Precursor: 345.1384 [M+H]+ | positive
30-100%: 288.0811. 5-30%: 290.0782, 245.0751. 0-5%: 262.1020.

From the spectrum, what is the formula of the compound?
C17H20N4O2S
Compound:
3-cyclopropyl-1-(2-{[1-(2,4-dimethylphenyl)-1H-imidazol-2-yl]sulfanyl}acetyl)urea
2D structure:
Cc1ccc(-n2ccnc2SCC(=O)NC(=O)NC2CC2)c(C)c1
Instrument:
Bruker timsTOF Pro 2
Collision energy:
20 eV
Collision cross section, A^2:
184.5
